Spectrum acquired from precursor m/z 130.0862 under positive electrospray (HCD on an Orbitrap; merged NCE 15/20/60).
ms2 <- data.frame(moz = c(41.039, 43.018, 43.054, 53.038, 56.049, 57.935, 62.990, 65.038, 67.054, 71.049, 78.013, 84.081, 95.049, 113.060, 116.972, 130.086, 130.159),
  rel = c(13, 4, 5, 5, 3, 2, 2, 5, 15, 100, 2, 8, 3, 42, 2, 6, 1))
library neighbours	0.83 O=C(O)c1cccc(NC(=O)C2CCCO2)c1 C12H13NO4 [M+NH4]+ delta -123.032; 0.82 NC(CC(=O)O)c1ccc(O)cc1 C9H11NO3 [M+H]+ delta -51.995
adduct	[M+H]+
formula	C6H11NO2
rdbe	2
class	Organic acids and derivatives > Carboxylic acids and derivatives > Amino acids, peptides, and analogues
smiles	C=CC(N)CCC(=O)O
name	vigabatrin
